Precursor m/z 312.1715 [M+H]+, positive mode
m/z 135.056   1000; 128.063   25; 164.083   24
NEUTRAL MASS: 311.1634
CANDIDATE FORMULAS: C18H21N3O2 (+2.7 ppm), C8H22FN9OS (-3.2 ppm), C12H23F2N3O4 (-4.6 ppm), C13H22ClN7 (+5.5 ppm); 25 CHNOPSFCl formulas within 10 ppm
FORMULA: C18H21N3O2
FRAGMENTS: 135.056 C7H7N2O+
SMILES: N(CC1CCOC1c1ccccc1)C(=O)c1n[nH]c2c1CCC2
INSTRUMENT: Bruker timsTOF Pro 2
COLLISION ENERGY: 40 eV
CCS: 175.8
